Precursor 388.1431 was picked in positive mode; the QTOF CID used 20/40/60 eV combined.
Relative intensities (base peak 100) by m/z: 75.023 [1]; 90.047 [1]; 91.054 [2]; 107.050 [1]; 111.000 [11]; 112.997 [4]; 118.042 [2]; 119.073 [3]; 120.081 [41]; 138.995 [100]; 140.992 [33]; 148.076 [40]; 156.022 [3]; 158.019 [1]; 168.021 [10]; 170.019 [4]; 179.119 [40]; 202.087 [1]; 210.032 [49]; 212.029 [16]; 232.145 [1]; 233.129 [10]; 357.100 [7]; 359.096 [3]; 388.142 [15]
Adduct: [M+H]+
Fragments: 210.032 C10H9ClNO2+; 138.995 C7H4ClO+; 120.081 C8H10N+
Formula: C20H22ClN3O3
Groups: amide, benzene ring, aryl chloride
Smiles: CNC(=O)c1ccc(CN(C)C(=O)CCNC(=O)c2ccccc2Cl)cc1
Name: 4-({3-[(2-chlorophenyl)formamido]-N-methylpropanamido}methyl)-N-methylbenzamide
